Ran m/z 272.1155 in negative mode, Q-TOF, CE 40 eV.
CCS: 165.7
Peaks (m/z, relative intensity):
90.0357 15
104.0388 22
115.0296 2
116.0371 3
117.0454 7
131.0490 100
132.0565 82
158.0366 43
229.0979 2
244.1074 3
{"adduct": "[M-H]-", "formula": "C13H15N5O2", "rdbe": "9", "groups": "amide; benzene ring", "smiles": "O=C(Nc1cccc(-n2cnnn2)c1)C1CCOCC1"}
